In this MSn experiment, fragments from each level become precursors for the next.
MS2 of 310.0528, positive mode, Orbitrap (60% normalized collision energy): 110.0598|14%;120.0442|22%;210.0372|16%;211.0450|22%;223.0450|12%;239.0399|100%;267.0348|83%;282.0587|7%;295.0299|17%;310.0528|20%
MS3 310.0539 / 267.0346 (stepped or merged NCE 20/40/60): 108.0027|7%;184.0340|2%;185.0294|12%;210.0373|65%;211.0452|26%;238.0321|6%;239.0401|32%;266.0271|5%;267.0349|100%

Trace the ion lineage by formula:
C17H12NO3S+, minus C2H3O gives C15H9NO2S+
Question: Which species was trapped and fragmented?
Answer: [M+H]+
Question: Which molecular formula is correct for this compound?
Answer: C17H11NO3S
Question: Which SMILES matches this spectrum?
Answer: c1cc(OC)cc2cc(-c3nc4ccccc4s3)c(=O)oc12
Question: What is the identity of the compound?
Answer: 3-(2-Benzothiazolyl)-6-methoxycoumarin
